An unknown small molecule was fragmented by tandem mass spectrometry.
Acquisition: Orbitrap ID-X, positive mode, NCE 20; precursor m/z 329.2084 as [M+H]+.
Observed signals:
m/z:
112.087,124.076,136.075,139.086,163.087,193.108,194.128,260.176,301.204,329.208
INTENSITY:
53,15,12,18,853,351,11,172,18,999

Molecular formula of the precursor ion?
C17H25N6O+
Fragment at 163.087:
C9H11N2O+
What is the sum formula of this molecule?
C17H24N6O
Annotation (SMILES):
Cn1nc2c(c1C(=O)N1CCCC(Cn3ccnn3)C1)CCCC2
